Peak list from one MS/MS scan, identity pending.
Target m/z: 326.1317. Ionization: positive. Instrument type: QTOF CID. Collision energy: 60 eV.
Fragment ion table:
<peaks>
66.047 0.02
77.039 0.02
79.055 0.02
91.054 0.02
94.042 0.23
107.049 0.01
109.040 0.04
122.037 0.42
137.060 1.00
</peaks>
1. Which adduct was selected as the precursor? [M+H]+
2. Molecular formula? C15H17F2N3O3
3. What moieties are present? amide; methoxy; benzene ring; pyrazole
4. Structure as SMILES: COc1cc(CN(C)C(=O)c2cnn(C)c2)ccc1OC(F)F
